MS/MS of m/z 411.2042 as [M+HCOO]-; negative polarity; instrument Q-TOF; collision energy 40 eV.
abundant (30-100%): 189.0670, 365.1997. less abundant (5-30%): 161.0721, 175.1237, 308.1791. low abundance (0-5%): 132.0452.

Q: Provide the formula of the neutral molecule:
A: C21H26N4O2
Q: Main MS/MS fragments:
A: 365.1997 C21H25N4O2-, 308.1791 C19H22N3O-, 189.0670 C10H9N2O2-, 175.1237 C11H15N2-, 161.0721 C9H9N2O-, 132.0452 C8H6NO-
Q: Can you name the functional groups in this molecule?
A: amide; benzene ring; pyridine; piperidine
Q: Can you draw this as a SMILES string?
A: CNC(=O)c1cccc(CNC(=O)c2ccc(N3CCC(C)CC3)nc2)c1
